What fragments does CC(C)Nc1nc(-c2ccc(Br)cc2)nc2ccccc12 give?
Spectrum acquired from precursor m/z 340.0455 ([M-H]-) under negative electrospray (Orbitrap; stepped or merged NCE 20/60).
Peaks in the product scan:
m/z	340.0453	78.9182	297.9978	117.0452	295.9820	142.0404
Relative intensity	100	95	10	6	3	2
